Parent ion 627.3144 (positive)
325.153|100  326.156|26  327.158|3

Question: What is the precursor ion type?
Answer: [2M+Na]+
Question: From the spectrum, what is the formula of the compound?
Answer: C17H22N2O3
Question: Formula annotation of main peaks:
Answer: 325.153 C17H22N2NaO3+
Question: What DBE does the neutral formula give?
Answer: 8
Question: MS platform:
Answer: Bruker timsTOF Pro 2
Question: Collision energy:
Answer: 20 eV
Question: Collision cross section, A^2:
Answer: 246.0
